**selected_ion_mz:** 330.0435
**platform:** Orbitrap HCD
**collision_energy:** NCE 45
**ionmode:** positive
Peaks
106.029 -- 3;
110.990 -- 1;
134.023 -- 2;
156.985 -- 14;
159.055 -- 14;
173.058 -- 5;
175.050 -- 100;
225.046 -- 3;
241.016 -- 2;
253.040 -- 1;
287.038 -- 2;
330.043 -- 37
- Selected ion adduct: [M+H]+
- Best-fit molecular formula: C16H9ClFN3O2
- Elucidated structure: Cc1nc2cc(-c3noc(-c4c(F)cccc4Cl)n3)ccc2o1
